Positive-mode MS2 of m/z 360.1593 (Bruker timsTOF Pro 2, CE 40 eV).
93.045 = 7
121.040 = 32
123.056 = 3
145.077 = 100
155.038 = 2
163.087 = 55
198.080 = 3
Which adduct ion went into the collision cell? [M+H]+. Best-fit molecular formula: C18H22ClN5O. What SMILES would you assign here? c1ccnc(NC(C)C)c1C(=O)N1CCN(c2ccc(Cl)cn2)CC1. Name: 3-[4-(5-chloropyridin-2-yl)piperazine-1-carbonyl]-N-(propan-2-yl)pyridin-2-amine.
